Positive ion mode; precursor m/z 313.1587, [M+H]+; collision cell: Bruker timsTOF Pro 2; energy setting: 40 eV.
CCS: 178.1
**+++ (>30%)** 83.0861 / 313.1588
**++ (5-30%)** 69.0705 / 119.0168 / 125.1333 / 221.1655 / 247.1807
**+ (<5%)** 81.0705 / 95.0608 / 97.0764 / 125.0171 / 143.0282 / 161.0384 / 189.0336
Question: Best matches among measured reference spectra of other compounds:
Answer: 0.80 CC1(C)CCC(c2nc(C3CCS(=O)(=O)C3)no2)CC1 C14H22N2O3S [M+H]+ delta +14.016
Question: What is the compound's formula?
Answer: C15H24N2O3S
Question: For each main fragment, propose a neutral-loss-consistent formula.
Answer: 221.1655 C13H21N2O+, 83.0861 C6H11+, 69.0705 C5H9+
Question: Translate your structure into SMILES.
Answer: CC(C)C1CCC(c2nc(C3CCS(=O)(=O)C3)no2)CC1
